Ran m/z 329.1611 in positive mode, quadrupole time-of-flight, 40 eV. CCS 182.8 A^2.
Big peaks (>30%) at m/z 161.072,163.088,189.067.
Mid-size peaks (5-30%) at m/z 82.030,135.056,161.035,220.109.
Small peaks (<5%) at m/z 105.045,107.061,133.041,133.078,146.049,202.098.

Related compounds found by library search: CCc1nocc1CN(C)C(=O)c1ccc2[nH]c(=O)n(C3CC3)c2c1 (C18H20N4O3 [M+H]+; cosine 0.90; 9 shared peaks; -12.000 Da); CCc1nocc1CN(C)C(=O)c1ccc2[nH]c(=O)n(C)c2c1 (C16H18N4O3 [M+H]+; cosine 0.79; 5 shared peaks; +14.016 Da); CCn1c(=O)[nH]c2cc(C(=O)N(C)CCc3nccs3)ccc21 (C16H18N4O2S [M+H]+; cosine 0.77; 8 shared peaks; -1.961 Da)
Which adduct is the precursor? [M+H]+
Provide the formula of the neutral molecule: C17H20N4O3
Which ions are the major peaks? 189.067 C10H9N2O2+, 163.088 C9H11N2O+, 161.072 C9H9N2O+
Functional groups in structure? amide; benzene ring; imidazole
Can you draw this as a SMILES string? CCc1nocc1CN(C)C(=O)c1ccc2[nH]c(=O)n(CC)c2c1
